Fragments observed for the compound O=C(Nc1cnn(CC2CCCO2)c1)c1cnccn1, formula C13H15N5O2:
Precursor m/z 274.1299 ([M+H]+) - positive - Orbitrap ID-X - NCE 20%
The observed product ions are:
mz: [43.0179, 57.0698, 67.0542, 85.0647, 190.0724, 256.1193, 274.1301]
intensity: [4, 2, 5, 18, 8, 3, 100]
assignment: ["C2H3O+", "C4H9+", "C5H7+", "C5H9O+", "C8H8N5O+", "C13H14N5O+", "C13H16N5O2+"]
